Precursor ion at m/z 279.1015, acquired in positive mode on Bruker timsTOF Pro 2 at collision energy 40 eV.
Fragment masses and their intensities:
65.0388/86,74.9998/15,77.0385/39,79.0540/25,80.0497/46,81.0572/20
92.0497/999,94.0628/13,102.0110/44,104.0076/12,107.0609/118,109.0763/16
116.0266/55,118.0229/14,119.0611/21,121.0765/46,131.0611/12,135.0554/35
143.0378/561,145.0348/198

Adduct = [M+H]+
Precursor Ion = C13H16ClN4O+
Fragments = 143.0378 C6H8ClN2+, 121.0765 C7H9N2+, 107.0609 C6H7N2+, 92.0497 C6H6N+, 80.0497 C5H6N+
Formula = C13H15ClN4O
Rdbe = 8
Name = 2-(4-chloro-3,5-dimethyl-1H-pyrazol-1-yl)-N-[(pyridin-3-yl)methyl]acetamide
Smiles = Cc1nn(CC(=O)NCc2cccnc2)c(C)c1Cl
